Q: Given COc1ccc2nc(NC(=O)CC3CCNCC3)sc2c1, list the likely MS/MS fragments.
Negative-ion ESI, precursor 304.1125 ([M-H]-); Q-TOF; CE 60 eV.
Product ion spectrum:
m/z (Th): 84.975 108.975 135.986 162.997 164.005 190.992 190.998
Relative intensity: 38 61 922 999 275 232 32
CCS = 179.9
